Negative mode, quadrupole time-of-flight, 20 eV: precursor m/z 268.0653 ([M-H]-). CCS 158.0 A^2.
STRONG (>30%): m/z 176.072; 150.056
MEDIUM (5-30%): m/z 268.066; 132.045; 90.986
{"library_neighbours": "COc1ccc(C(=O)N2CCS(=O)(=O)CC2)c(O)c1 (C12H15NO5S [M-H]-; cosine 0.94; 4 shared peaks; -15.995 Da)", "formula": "C12H15NO4S", "fragments": "176.072 C10H10NO2-; 150.056 C8H8NO2-; 132.045 C8H6NO-; 90.986 C2H3O2S-", "groups": "amide, sulfone, phenol, benzene ring", "smiles": "Cc1ccc(O)c(C(=O)N2CCS(=O)(=O)CC2)c1"}
